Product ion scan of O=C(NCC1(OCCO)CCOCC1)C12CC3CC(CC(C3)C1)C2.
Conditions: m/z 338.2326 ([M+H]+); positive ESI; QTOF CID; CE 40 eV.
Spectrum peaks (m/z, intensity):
m/z & Abundance & Annotation \\
135.117 & 100 & C10H15+ \\
276.197 & 16 & C17H26NO2+ \\
97.065 & 9 & C6H9O+ \\
246.186 & 6 & C16H24NO+ \\
180.139 & 4 & C11H18NO+ \\
96.081 & 3 & C6H10N+ \\
CCS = 182.6
